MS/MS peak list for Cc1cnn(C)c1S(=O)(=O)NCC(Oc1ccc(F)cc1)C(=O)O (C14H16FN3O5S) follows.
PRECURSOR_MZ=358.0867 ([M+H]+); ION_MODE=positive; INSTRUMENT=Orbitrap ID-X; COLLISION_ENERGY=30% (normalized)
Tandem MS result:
masses = np.array([137.040, 97.076, 159.022, 154.073, 153.058, 138.103, 149.107, 176.049])
heights = np.array([100, 86, 73, 40, 33, 14, 13, 10])
